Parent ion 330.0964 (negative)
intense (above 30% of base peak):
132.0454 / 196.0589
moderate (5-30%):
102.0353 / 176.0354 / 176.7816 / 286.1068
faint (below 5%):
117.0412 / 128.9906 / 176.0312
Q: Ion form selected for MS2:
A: [M-H]-
Q: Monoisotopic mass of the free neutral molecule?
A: 331.1031
Q: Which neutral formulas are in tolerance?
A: C15H16F3NO4 (+1.6 ppm), C21H17NOS (+1.8 ppm), C13H18F5NOS (+2.3 ppm), C13H21N3O3S2 (+3.8 ppm); 64 CHNOPSFCl formulas within 10 ppm
Q: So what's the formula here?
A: C15H16F3NO4
Q: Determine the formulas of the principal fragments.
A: 286.1068 C14H15F3NO2-, 196.0589 C7H9F3NO2-, 176.0354 C9H6NO3-, 132.0454 C8H6NO-, 102.0353 C7H4N-
Q: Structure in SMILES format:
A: O=C(O)c1cccc(CNC(=O)C2(C(F)(F)F)CCOCC2)c1
Q: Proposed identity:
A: 3-({[4-(trifluoromethyl)oxan-4-yl]formamido}methyl)benzoic acid
Q: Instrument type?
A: Bruker timsTOF Pro 2
Q: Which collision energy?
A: 40 eV
Q: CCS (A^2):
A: 174.4
